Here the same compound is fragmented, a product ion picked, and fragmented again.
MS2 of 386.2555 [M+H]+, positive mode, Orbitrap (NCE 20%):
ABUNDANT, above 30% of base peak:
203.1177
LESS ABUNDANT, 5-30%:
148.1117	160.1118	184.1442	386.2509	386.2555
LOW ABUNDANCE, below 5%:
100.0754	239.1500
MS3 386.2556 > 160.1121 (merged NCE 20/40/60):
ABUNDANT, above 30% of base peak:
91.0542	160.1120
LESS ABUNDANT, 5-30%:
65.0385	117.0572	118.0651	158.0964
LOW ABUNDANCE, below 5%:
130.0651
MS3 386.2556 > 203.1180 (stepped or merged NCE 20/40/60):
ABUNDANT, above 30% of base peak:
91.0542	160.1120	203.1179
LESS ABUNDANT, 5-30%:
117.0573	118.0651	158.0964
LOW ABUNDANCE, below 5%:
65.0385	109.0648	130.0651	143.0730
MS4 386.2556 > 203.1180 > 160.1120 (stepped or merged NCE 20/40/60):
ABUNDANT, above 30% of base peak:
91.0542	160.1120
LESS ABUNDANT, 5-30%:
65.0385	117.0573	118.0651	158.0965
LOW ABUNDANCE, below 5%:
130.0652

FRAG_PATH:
C21H32N5O2+ -(C10H18N4O2)-> C11H14N+
C21H32N5O2+ -(C9H17N3O)-> C12H15N2O+ -(CHNO)-> C11H14N+
- Which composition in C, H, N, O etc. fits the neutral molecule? C21H31N5O2
- Deduced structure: O=C(NCc1ccccc1N1CCCC1)N1CCN(C(=O)N2CCCC2)CC1
